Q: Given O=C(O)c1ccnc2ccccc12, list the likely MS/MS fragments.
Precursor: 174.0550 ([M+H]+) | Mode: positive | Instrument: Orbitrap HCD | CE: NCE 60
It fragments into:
Product m/z:
130.0650 146.0600 103.0540 128.0493 95.0489 91.0540 77.0384 174.0552 129.0572 118.0649 104.0493 117.0571 102.0462 119.0491
norm. int.:
1.00 0.78 0.41 0.31 0.25 0.14 0.14 0.12 0.12 0.09 0.08 0.04 0.03 0.02
ann:
[C9H8N+] [C9H8NO+] - [C9H6N+] - - [C6H5+] [C10H8NO2+] [C9H7N+] - - - - -
